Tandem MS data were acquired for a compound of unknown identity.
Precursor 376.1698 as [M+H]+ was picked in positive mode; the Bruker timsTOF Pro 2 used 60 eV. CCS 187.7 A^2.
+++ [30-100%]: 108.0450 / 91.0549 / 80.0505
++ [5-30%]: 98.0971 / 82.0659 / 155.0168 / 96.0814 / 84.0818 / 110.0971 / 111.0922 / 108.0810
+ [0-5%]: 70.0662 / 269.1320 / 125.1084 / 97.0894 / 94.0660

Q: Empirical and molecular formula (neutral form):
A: C19H25N3O3S
Q: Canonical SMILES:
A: S(=O)(=O)(NCC1CCCN(Cc2ncccc2O)C1)c1ccc(C)cc1
